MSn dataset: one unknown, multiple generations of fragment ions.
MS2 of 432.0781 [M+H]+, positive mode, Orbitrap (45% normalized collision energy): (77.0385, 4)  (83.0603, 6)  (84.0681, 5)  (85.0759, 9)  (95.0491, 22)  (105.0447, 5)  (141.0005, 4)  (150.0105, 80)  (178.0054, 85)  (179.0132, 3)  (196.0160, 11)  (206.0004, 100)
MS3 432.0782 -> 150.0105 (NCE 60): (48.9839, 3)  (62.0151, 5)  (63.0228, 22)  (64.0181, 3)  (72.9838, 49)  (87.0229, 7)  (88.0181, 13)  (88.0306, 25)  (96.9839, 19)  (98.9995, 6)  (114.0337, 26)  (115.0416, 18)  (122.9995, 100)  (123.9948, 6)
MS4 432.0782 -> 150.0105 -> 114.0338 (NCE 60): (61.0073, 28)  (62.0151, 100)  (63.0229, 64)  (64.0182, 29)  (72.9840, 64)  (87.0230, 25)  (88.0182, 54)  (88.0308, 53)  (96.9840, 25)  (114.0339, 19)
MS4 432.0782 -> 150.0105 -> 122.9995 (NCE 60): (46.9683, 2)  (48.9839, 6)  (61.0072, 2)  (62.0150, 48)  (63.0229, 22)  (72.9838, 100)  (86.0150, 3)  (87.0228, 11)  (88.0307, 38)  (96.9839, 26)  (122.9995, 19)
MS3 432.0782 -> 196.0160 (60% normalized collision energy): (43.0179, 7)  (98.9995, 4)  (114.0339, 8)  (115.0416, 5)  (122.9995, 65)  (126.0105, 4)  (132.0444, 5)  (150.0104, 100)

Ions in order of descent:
C20H19ClN3O4S+ -(C12H14N2O4S)-> C8H5ClN+ -(ClH)-> C8H4N+
C20H19ClN3O4S+ -(C12H14N2O4S)-> C8H5ClN+ -(CHN)-> C7H4Cl+
formula	C20H18ClN3O4S
smiles	O=C(c1cc(=O)[nH]c2ccc(Cl)cc12)N1CCN(S(=O)(=O)c2ccccc2)CC1
